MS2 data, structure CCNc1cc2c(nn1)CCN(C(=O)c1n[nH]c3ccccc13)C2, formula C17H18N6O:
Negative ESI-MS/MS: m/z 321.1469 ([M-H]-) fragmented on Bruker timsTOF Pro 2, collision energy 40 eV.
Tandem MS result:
strong (>30%): 117.046
medium (5-30%): 116.027 148.088 203.093 321.146
weak (<5%): 88.032 116.039 144.034 145.041 160.050 175.101
CCS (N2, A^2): 184.6
